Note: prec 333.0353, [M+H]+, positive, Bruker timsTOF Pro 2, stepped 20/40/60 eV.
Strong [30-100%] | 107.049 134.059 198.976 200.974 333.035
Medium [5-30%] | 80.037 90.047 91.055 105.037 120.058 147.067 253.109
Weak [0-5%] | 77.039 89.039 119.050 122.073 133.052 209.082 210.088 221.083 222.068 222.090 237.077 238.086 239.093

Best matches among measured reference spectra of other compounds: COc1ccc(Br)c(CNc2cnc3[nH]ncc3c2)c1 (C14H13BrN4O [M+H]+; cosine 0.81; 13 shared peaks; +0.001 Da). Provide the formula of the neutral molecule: C14H13BrN4O. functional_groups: methoxy; benzene ring; pyridine; pyrazole; aryl bromide. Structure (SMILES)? COc1ccc(CNc2cnc3[nH]ncc3c2)c(Br)c1.
